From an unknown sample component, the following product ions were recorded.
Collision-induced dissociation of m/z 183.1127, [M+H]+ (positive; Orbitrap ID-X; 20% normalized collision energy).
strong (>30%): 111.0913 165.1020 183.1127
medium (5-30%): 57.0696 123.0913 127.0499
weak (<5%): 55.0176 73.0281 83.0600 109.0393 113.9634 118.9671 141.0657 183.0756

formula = C9H14N2O2
smiles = c1(C)nn(CCC(=O)O)c(C)c1C
name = 3-(3,4,5-trimethyl-1H-pyrazol-1-yl)propanoic acid
